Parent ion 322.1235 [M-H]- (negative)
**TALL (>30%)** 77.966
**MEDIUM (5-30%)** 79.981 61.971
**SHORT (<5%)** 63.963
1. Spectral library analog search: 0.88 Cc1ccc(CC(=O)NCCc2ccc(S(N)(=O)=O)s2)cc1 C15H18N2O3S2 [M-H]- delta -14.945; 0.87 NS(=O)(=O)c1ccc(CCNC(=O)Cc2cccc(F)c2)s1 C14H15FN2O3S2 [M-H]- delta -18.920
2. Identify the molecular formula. C15H21N3O3S
3. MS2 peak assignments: 79.981 H2NO2S-; 77.966 NO2S-; 63.963 O2S-; 61.971 NOS-
4. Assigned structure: O=C(NCC1(c2ccccc2)CC1)C1CCCN1S(N)(=O)=O
5. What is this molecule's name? N-[(1-phenylcyclopropyl)methyl]-1-sulfamoylpyrrolidine-2-carboxamide
6. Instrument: Bruker timsTOF Pro 2
7. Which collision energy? 60 eV
8. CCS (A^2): 174.2
